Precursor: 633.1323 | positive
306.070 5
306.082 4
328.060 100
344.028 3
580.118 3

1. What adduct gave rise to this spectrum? [2M+Na]+
2. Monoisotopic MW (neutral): 305.0722
3. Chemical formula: C15H15NO4S
4. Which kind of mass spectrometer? Bruker timsTOF Pro 2
5. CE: 20 eV
6. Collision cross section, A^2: 283.2
